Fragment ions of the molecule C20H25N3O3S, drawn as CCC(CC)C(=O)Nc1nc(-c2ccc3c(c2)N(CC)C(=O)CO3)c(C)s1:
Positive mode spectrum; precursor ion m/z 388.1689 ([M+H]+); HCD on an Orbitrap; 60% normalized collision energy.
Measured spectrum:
strong (>30%): 262.064 [C12H12N3O2S+] 290.096 [C14H16N3O2S+]
medium (5-30%): 43.054 [C3H7+] 71.085 [C5H11+] 233.051 [C12H11NO2S+] 248.074
weak (<5%): 41.038 [C3H5+] 163.021 178.032 [C9H8NOS+] 204.101 215.094 217.043 [C11H9N2OS+] 219.059 [C11H11N2OS+] 220.042 231.113 232.054 [C11H10N3OS+] 234.069 [C11H12N3OS+] 263.084
